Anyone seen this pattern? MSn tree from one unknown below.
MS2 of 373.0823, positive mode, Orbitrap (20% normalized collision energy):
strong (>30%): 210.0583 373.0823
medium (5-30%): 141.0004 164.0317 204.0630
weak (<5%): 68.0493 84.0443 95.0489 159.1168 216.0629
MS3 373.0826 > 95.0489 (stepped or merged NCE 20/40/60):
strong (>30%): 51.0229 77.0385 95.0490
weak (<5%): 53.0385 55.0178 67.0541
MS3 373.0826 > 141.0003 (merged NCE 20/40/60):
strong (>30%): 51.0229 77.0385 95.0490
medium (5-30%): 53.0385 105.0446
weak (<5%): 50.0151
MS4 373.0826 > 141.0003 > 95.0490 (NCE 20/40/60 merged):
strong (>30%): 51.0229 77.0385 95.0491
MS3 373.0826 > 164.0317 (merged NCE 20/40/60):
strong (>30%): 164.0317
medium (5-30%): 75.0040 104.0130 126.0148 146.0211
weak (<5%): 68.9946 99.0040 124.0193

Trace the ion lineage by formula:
C16H16F3N2O3S+ -(C10H11F3N2O)-> C6H5O2S+
C16H16F3N2O3S+ -(C10H11NO2S)-> C6H5F3NO+
- Which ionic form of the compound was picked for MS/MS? [M+H]+
- From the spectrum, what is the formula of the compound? C16H15F3N2O3S
- Assigned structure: O=S(=O)(c1ccccc1)N1CCC(Oc2cc(C(F)(F)F)ccn2)C1
